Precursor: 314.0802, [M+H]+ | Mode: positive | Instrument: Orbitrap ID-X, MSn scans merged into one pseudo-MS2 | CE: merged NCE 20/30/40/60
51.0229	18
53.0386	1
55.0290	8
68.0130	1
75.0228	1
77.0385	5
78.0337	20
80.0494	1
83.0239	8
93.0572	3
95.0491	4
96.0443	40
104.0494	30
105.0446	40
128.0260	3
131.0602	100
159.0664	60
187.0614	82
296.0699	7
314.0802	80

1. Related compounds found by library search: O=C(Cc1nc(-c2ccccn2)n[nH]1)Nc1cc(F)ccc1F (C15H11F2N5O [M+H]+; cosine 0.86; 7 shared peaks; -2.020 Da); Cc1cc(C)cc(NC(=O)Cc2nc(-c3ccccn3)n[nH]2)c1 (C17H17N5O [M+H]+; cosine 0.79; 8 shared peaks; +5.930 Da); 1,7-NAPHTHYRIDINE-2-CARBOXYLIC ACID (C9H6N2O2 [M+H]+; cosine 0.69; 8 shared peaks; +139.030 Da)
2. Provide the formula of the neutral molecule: C15H12ClN5O
3. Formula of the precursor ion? C15H13ClN5O+
4. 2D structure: O=C(Cc1nc(-c2ccccn2)n[nH]1)Nc1ccc(Cl)cc1
